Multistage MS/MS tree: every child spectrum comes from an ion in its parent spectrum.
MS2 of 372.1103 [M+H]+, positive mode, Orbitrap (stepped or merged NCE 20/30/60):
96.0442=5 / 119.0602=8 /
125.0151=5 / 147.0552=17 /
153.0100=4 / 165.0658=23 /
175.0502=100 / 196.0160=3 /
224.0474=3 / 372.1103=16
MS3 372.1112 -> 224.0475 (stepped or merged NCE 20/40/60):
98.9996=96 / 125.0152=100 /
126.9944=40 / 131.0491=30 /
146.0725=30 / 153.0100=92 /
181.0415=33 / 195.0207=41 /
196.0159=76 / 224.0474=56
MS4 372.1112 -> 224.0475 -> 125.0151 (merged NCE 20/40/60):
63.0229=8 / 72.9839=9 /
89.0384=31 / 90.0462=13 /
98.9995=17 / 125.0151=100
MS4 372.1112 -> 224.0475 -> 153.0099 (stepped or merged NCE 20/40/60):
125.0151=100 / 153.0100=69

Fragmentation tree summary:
C19H19ClN3O3+ -(C8H8N2O)-> C11H11ClNO2+ -(C4H5NO2)-> C7H6Cl+
C19H19ClN3O3+ -(C8H8N2O)-> C11H11ClNO2+ -(C3H5NO)-> C8H6ClO+
formula	C19H18ClN3O3
smiles	Cn1c(=O)[nH]c2cc(C(=O)N3CCC(Oc4ccccc4Cl)C3)ccc21
